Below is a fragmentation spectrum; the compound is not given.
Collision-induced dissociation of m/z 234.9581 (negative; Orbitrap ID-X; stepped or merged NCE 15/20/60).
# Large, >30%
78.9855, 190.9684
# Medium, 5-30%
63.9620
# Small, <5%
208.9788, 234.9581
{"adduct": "[M-H]-", "formula": "C6H5ClN2O4S", "smiles": "CS(=O)(=O)c1ncc(Cl)c(C(=O)O)n1"}
